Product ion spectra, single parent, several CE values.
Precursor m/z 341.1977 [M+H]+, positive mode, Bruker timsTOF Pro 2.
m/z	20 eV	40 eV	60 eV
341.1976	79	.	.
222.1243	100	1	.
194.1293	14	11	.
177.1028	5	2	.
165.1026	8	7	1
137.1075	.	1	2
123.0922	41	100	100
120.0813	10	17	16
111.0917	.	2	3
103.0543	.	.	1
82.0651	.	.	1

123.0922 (C7H11N2+) becomes the base peak at high energy, while 222.1243 (C11H16N3O2+) holds that role at low energy.
Molecular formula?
C19H24N4O2
Which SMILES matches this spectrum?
c1(CCC(=O)NCC(=O)N2CCc3ccccc32)c(C)nn(C)c1C
